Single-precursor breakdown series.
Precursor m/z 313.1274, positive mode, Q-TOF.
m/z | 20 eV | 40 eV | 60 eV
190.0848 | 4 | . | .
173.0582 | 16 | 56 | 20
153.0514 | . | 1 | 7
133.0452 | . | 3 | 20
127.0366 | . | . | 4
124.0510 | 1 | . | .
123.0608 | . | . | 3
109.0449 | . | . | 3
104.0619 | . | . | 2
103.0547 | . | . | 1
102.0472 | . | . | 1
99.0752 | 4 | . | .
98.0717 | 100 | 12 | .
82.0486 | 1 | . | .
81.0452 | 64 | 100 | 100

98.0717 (C4H8N3+) rules the low-energy spectrum, and 81.0452 (C4H5N2+) rules the high-energy one.
1. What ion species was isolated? [M+H]+
2. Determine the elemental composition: C14H15F3N4O
3. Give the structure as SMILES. c1cc(CNC(=O)NCc2cc[nH]n2)c(C)cc1C(F)(F)F
